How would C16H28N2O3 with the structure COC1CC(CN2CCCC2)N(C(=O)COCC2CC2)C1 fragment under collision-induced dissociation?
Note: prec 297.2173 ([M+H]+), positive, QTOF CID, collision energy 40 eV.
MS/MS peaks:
mz[226.1444] = 100
mz[172.0975] = 40
mz[114.0917] = 23
mz[82.0655] = 20
mz[136.1127] = 14
mz[144.1024] = 12
mz[156.1021] = 11
mz[94.0653] = 10
mz[124.0757] = 9
mz[126.0917] = 8
mz[128.1076] = 7
mz[140.0708] = 5
